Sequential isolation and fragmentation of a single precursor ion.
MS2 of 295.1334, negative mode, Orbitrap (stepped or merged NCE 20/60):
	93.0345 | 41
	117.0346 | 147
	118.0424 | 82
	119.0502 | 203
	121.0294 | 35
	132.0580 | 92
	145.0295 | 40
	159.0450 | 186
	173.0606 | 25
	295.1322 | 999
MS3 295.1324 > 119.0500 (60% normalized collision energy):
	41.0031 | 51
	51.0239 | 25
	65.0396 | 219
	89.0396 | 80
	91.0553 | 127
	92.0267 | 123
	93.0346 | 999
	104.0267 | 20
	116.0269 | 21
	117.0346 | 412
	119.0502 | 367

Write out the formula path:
C19H19O3- -(C11H12O2)-> C8H7O-
Question: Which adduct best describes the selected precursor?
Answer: [M-H]-
Question: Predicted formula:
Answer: C19H20O3
Question: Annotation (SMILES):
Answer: O=C(C=Cc1ccc(O)cc1)CCCCc1ccc(O)cc1
